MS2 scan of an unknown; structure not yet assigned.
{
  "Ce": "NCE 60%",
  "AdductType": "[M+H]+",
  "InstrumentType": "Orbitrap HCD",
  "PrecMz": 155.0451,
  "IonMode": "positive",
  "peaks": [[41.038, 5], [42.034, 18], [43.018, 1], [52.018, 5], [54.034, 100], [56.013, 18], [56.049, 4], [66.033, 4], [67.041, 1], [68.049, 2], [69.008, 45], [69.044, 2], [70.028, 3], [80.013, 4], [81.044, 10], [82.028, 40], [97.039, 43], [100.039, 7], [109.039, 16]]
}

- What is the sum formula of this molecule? C6H6N2O3
- In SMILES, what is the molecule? n1cccn(CC(=O)O)c1=O
